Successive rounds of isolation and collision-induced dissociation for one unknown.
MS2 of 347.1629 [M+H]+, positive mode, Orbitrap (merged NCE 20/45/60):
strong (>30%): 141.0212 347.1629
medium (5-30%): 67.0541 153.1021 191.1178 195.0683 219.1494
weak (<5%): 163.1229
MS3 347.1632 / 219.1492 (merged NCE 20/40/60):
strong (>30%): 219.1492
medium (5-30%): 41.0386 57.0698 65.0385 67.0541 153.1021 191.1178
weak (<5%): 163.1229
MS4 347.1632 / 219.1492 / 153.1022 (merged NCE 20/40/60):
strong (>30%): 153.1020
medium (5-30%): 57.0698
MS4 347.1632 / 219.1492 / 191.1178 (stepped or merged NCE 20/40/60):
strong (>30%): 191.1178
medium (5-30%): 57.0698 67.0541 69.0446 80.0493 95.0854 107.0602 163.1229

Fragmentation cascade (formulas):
C18H24ClN4O+, minus C5H5ClN2 gives C13H19N2O+, minus C5H6 gives C8H13N2O+
C18H24ClN4O+, minus C5H5ClN2 gives C13H19N2O+, minus C2H4 gives C11H15N2O+
- Molecular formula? C18H23ClN4O
- Inferred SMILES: C(C)(C)(C)c1ccc(=O)n(C2CCN(c3ccncc3Cl)CC2)n1
